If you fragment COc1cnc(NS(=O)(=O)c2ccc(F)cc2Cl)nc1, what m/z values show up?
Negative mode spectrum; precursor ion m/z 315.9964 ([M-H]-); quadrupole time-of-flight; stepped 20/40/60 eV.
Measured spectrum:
300.9725 : 100%
266.0049 : 98%
232.9589 : 71%
315.9958 : 43%
237.0003 : 42%
128.9916 : 21%
280.0175 : 19%
134.0406 : 14%
192.9532 : 11%
252.0347 : 10%
173.0393 : 7%
107.0117 : 6%
141.0041 : 5%
160.0343 : 4%
101.9857 : 4%
113.0218 : 4%
238.0112 : 3%
CCS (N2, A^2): 252.5
